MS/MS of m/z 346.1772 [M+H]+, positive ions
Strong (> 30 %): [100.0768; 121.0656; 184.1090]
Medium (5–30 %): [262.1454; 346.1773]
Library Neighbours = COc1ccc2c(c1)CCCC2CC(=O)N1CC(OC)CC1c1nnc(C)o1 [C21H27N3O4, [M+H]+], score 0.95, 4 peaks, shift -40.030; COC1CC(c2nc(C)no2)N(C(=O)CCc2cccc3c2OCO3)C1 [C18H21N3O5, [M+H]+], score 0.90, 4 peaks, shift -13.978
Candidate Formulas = C11H20F5N7 (-0.3 ppm), C11H23N9O2S (+1.1 ppm), C18H23N3O4 (+3.1 ppm), C15H27ClF3NO2 (+4.9 ppm); 48 CHNOPSFCl formulas within 10 ppm
Formula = C18H23N3O4
Smiles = COc1ccc(CCC(=O)N2CCOC(C)C2c2nc(C)no2)cc1
Name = 3-(4-methoxyphenyl)-1-[(2R,3S)-2-methyl-3-(3-methyl-1,2,4-oxadiazol-5-yl)morpholin-4-yl]propan-1-one
Instrument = Bruker timsTOF Pro 2
Collision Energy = 20 eV
Ccs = 171.5
